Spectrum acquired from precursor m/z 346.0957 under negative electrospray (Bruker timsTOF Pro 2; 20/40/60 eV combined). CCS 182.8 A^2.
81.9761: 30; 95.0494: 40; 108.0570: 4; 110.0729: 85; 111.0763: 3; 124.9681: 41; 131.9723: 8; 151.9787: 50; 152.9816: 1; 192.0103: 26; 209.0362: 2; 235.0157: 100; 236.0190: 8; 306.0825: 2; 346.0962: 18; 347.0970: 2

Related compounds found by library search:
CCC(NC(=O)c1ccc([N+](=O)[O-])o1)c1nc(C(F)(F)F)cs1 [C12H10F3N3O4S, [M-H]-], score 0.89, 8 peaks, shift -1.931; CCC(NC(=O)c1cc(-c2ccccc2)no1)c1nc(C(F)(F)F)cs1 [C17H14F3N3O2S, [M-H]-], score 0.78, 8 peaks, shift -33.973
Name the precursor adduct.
[M-H]-
Neutral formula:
C13H16F3N5OS
Anyone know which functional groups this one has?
urea; pyrazole; thiazole; trifluoromethyl
Predicted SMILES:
CCC(NC(=O)Nc1cc(C)nn1C)c1nc(C(F)(F)F)cs1
